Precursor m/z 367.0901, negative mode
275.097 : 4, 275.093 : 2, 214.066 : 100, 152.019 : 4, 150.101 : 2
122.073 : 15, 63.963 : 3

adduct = [M-H]-
neutral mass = 368.0977
formula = C15H20N4O3S2
smiles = Cn1cc(C2CS(=O)(=O)CCN2C(=O)NCCc2ccsc2)cn1
name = 3-(1-methyl-1H-pyrazol-4-yl)-1,1-dioxo-N-[2-(thiophen-3-yl)ethyl]-1lambda6-thiomorpholine-4-carboxamide
instrument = Bruker timsTOF Pro 2
collision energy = 20 eV
ccs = 182.8
